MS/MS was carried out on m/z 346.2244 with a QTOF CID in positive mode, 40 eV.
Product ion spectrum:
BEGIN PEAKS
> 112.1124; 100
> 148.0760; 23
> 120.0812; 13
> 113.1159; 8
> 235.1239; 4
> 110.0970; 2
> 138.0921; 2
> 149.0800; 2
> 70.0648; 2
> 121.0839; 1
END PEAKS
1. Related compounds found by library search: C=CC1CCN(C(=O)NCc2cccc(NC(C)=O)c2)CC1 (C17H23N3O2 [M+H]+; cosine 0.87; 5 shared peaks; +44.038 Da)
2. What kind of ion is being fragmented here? [M+H]+
3. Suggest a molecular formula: C18H27N5O2
4. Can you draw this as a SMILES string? CC1(C)CCN(CC(=O)N2CCN(c3ncccc3C(N)=O)CC2)C1
5. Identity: 2-{4-[2-(3,3-dimethylpyrrolidin-1-yl)acetyl]piperazin-1-yl}pyridine-3-carboxamide
